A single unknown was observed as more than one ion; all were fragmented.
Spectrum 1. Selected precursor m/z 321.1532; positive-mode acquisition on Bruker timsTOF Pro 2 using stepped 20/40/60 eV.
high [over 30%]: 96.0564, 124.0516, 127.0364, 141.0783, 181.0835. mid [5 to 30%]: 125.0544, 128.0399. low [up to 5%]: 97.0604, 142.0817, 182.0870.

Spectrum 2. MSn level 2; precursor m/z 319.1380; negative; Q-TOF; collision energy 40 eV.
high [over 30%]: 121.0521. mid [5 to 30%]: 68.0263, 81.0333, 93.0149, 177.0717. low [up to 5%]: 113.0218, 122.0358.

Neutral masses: 320.1459 from 321.1532 as [M+H]+; 320.1453 from 319.1380 as [M-H]-.
Formula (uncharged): C16H18F2N4O
Assigned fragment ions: from the [M+H]+ precursor, 181.0835 C11H11F2+; 141.0783 C5H9N4O+; 127.0364 C7H5F2+; 124.0516 C5H6N3O+
Structure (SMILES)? c1c(F)ccc(C2(NC(=O)CCc3nnc[nH]3)CCCC2)c1F
Give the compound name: N-[1-(2,4-difluorophenyl)cyclopentyl]-3-(4H-1,2,4-triazol-3-yl)propanamide
